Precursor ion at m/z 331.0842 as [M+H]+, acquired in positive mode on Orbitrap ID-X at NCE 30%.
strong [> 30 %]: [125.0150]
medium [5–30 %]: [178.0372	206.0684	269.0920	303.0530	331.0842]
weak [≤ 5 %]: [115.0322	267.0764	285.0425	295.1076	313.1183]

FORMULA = C17H15ClN2O3
SMILES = CCOC(=O)c1cn2cccc(OCc3ccc(Cl)cc3)c2n1
